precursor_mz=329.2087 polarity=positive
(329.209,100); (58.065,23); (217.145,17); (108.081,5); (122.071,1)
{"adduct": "[M+H]+", "neutral_mass": "328.2012", "formula": "C17H24N6O", "groups": "tertiary amine; pyrrolidine", "smiles": "Cc1ccc(N2CC3CN(Cc4nc(C(C)C)no4)CC3C2)nn1", "instrument": "Orbitrap ID-X", "collision_energy": "20% (normalized)"}
